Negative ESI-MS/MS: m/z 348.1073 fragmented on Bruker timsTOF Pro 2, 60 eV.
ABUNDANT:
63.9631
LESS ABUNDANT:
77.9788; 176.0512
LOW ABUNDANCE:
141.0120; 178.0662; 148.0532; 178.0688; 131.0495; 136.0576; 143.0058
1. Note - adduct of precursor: [M-H]-
2. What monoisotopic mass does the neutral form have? 349.1148
3. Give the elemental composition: C18H20FNO3S
4. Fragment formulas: 77.9788 CH2O2S-; 63.9631 O2S-
5. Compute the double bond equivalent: 9
6. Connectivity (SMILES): Cc1cccc(CS(=O)(=O)CC(=O)NCc2ccc(C)c(F)c2)c1
